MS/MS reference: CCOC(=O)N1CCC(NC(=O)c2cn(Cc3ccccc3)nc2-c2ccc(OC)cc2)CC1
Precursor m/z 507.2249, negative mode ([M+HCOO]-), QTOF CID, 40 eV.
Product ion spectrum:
large [>30%]: 130.0665 263.1184 [C17H15N2O-] | medium [5-30%]: 248.0959 461.2192 [C26H29N4O4-] | small [<5%]: 147.0542 248.0891
